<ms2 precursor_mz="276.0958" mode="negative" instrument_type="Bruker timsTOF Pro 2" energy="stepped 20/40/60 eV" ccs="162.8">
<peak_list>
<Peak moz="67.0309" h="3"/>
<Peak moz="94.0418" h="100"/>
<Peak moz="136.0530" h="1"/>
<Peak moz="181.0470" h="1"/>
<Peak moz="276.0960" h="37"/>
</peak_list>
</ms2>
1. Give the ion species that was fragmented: [M-H]-
2. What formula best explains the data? C14H13F2N3O
3. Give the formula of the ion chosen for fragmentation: C14H12F2N3O-
4. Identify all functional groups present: amide; benzene ring; aryl fluoride
5. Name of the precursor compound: 4-(3,4-difluorophenyl)-N-(pyrazin-2-yl)butanamide
6. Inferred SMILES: O=C(CCCc1ccc(F)c(F)c1)Nc1cnccn1
